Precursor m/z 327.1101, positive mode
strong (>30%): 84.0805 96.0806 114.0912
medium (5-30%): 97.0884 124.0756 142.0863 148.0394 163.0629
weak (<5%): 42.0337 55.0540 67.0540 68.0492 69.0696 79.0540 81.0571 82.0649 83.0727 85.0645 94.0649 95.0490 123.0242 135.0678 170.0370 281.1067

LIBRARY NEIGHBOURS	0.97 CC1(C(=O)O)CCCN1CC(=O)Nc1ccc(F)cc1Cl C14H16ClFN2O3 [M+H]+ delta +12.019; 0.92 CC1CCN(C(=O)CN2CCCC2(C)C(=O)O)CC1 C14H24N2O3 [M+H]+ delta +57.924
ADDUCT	[M+H]+
FORMULA	C15H19ClN2O4
FRAGMENTS	148.0394 C8H6NO2+, 142.0863 C7H12NO2+, 124.0756 C7H10NO+, 114.0912 C6H12NO+, 97.0884 C6H11N+, 96.0806 C6H10N+, 84.0805 C5H10N+, 67.0540 C5H7+
GROUPS	carboxylic acid; amide; methoxy; tertiary amine; benzene ring; pyrrolidine; aryl chloride
SMILES	c1cc(NC(=O)CN2CCCC2(C)C(=O)O)cc(Cl)c1OC
INSTRUMENT	Orbitrap ID-X
COLLISION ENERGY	NCE 60%
